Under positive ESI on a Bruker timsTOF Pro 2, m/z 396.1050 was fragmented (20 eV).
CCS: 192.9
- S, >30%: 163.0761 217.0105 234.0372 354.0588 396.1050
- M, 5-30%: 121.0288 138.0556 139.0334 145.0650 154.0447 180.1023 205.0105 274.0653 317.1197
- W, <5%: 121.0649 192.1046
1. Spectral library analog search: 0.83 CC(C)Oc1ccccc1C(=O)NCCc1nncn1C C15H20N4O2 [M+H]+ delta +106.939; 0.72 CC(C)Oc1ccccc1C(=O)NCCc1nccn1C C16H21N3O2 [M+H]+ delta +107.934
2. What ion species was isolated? [M+H]+
3. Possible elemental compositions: C17H21N3O4S2 (+1.0 ppm), C12H19ClF5N5S (+1.9 ppm), C16H24F2NO2PS2 (+5.8 ppm), C20H14F5NO2 (+8.2 ppm); 169 CHNOPSFCl formulas within 10 ppm
4. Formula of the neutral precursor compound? C17H21N3O4S2
5. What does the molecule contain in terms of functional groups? amide, sulfonamide, benzene ring, thiazole
6. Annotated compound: N-{5-[2-(propan-2-yloxy)benzoyl]-4H,5H,6H,7H-[1,3]thiazolo[5,4-c]pyridin-2-yl}methanesulfonamide
7. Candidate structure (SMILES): CC(C)Oc1ccccc1C(=O)N1CCc2nc(NS(C)(=O)=O)sc2C1
